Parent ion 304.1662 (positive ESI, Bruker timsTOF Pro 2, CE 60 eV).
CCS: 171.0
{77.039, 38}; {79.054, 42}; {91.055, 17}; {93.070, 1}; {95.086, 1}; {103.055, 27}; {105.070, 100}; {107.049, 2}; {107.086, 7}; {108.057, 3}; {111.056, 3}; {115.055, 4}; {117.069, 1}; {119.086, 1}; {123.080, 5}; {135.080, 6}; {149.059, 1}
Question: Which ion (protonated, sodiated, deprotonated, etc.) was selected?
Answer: [M+H]+
Question: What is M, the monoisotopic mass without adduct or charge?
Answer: 303.1583
Question: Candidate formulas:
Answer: C9H21N9OS (-0.2 ppm), C16H21N3O3 (+2.1 ppm), C14H23F2N3S (+2.8 ppm), C14H26NO4P (-3.4 ppm), C15H26ClNO3 (-4.0 ppm); 20 CHNOPSFCl formulas within 10 ppm
Question: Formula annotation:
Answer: C16H21N3O3
Question: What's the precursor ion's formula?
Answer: C16H22N3O3+
Question: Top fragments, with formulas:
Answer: 105.070 C8H9+; 103.055 C8H7+; 91.055 C7H7+; 79.054 C6H7+; 77.039 C6H5+
Question: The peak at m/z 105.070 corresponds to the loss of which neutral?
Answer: C8H13N3O3
Question: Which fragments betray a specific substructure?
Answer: 77.039 = phenyl
Question: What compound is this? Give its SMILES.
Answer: Cc1noc(C(C)NC(=O)CCOc2ccc(C)c(C)c2)n1
